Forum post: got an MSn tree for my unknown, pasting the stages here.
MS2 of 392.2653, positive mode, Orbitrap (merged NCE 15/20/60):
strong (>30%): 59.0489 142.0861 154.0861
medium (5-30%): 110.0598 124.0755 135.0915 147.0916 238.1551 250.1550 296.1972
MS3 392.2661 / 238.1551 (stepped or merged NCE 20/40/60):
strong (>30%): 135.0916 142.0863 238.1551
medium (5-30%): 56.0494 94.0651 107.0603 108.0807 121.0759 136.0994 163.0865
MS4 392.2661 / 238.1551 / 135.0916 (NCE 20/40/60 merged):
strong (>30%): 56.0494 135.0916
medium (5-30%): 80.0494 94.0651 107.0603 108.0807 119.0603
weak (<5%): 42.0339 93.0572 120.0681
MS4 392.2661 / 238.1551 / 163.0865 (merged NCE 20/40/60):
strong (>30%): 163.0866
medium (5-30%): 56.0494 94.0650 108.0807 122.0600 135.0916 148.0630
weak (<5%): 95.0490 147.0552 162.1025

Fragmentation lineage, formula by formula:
C20H34N5O3+, minus C8H14N2O gives C12H20N3O2+, minus C4H9NO2 gives C8H11N2+
C20H34N5O3+, minus C8H14N2O gives C12H20N3O2+, minus C3H9NO gives C9H11N2O+
{"adduct": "[M+H]+", "formula": "C20H33N5O3", "smiles": "CCC1(C)CN(C(=O)NCC2CC(=O)N(CCOC)C2c2cnn(C)c2C)C1"}
